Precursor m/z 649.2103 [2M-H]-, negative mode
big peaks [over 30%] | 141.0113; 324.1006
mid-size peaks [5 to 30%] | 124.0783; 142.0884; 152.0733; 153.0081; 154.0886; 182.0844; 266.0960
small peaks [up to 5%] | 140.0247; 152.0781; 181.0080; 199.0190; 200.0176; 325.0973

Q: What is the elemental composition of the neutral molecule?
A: C16H20ClNO4
Q: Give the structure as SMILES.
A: Cc1cc(Cl)ccc1OCC(=O)NC1CCC(C(=O)O)CC1
Q: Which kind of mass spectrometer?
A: Bruker timsTOF Pro 2
Q: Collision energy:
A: 60 eV
Q: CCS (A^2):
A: 254.5
